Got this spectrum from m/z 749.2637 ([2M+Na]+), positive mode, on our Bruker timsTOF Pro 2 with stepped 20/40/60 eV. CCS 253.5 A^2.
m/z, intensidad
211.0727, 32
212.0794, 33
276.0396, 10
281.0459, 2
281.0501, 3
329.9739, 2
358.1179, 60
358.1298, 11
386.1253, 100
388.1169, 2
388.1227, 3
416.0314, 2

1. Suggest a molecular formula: C16H21N5O3S
2. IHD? 9
3. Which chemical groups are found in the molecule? amide; sulfone; benzene ring
4. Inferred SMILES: O=C(Cn1cnnn1)Nc1cccc(CS(=O)(=O)C2CCCCC2)c1
